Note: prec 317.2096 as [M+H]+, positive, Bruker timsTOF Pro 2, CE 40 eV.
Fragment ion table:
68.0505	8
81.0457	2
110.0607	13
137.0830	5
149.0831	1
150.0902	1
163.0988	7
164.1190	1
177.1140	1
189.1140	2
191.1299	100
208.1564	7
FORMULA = C16H24N6O
RDBE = 8
SMILES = CNc1cc(N2CCCC2CNCc2c(C)noc2C)ncn1
